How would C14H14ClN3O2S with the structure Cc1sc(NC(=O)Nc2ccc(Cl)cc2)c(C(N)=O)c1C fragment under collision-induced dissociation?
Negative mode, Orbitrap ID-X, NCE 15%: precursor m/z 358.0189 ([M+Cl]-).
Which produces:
126.0377:3[C6H8NS-] 135.0558:6[C7H7N2O-] 169.0433:100 195.0226:2 322.0414:81[C14H13ClN3O2S-]
